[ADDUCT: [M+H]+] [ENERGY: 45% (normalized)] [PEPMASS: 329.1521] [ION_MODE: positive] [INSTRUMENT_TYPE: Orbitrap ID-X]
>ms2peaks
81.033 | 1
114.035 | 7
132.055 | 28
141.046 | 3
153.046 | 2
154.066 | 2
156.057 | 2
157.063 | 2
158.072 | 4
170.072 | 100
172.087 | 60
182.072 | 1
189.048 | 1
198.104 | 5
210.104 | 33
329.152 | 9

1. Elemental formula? C16H17FN6O
2. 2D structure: Cc1nc(N(C)CC2CN(c3ccc(C#N)cn3)C2)[nH]c(=O)c1F
